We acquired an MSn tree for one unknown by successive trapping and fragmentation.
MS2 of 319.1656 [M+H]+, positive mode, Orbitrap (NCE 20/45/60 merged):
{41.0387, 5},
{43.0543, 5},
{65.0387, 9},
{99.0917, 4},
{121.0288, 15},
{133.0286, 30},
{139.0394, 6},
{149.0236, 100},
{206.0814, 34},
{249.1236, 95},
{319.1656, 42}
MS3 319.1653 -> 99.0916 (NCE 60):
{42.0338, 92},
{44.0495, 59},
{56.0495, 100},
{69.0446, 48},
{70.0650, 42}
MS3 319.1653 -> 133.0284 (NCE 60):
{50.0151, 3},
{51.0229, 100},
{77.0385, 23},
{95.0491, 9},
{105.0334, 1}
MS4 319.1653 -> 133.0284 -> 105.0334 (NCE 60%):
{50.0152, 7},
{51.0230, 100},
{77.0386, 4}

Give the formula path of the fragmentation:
C17H23N2O4+ -(C12H12O4)-> C5H11N2+
C17H23N2O4+ -(C9H18N2O2)-> C8H5O2+ -(CO)-> C7H5O+
Which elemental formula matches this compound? C17H22N2O4. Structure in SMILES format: CC(C)C(=O)N1CCCN(C(=O)c2cccc(C(=O)O)c2)CC1.
